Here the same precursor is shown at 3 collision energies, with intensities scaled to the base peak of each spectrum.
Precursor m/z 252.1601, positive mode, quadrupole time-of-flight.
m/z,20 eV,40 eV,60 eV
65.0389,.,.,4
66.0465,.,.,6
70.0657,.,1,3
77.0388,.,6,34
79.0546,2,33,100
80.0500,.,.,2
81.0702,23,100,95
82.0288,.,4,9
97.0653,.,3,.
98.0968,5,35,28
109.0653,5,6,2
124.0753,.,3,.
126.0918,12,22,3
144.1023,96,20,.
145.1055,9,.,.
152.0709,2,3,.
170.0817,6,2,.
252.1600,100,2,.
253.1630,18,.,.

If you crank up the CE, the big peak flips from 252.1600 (C14H22NO3+) to 79.0546 (C6H7+).
1. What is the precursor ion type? [M+H]+
2. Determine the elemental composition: C14H21NO3
3. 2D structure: CC1CCC(C(=O)O)CN1C(=O)C1CC=CCC1
